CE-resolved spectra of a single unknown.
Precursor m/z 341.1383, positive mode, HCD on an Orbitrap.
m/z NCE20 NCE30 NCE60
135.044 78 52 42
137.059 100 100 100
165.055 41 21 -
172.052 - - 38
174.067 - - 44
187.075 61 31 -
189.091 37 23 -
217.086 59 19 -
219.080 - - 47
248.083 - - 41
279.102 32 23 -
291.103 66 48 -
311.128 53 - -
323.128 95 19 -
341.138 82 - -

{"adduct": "[M+H-H2O]+", "formula": "C20H22O6", "np_class": "Terpenoids; Sesquiterpenoids; Guaiane sesquiterpenoids", "smiles": "CC(=CC)C(=O)OC1C(C)=C2C(=O)C=C(C)C2C2OC(=O)C(=C)C2C1O", "name": "Deoxypumilin"}
